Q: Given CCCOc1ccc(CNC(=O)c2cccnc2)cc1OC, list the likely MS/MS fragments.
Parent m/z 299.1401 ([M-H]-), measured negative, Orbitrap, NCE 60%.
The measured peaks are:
135.0318[100.0], 241.0606[61.5] = C13H9N2O3-, 150.0554[42.9] = C8H8NO2-
